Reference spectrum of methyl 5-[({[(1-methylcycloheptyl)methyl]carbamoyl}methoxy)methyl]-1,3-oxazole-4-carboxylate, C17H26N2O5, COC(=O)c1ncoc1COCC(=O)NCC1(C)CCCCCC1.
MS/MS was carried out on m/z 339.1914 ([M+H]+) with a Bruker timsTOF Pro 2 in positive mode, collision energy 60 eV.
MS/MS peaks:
mass	RelativeIntensity	Ion
110.024	999	C5H4NO2+
82.030	356	C4H4NO+
112.040	167	C5H6NO2+
140.035	134	C6H6NO3+
125.035	71	C5H5N2O2+
84.045	70	C4H6NO+
83.013	62	C4H3O2+
80.014	29	C4H2NO+
108.009	24	C5H2NO2+
CCS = 185.6
